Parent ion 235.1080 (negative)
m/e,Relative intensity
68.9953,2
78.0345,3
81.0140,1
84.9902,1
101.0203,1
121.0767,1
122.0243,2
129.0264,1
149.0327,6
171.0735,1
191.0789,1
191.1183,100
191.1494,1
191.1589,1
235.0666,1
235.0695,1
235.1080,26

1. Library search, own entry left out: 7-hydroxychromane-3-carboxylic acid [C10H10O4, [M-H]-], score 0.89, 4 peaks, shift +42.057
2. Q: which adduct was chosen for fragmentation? [M-H]-
3. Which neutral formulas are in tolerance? C7H17ClN6O (+0.2 ppm), C6H17N6O2P (+0.9 ppm), C10H18F2N2S (-2.5 ppm), C12H16N2O3 (-3.5 ppm), C12H19ClF2 (+4.0 ppm)
4. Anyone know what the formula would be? C12H16N2O3
5. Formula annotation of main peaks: 191.1183 C11H15N2O-
6. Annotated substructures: carboxylic acid, amide, pyridine
7. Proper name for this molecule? 5-[(2,2-dimethylpropyl)carbamoyl]pyridine-2-carboxylic acid
8. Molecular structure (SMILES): CC(C)(C)CNC(=O)c1ccc(C(=O)O)nc1
9. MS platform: Orbitrap ID-X
10. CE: NCE 20/30/60 merged
